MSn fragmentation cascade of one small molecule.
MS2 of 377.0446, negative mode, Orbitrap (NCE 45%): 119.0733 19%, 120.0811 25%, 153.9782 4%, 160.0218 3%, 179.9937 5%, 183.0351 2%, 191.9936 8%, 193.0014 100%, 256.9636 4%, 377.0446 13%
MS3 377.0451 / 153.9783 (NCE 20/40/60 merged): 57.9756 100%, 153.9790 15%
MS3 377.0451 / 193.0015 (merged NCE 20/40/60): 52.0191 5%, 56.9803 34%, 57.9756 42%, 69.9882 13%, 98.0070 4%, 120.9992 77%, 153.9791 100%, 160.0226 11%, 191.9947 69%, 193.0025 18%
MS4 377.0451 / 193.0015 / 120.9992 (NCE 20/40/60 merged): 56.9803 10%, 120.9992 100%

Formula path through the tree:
C17H17N2O2S3-, minus C8H10NO2S gives C9H7NS2-, minus C3H4S gives C6H3NS-
Adduct: [M-H]-
Formula: C17H18N2O2S3
Smiles: Cc1cc(C)cc(NS(=O)(=O)c2cc(-c3nc(C)cs3)sc2C)c1
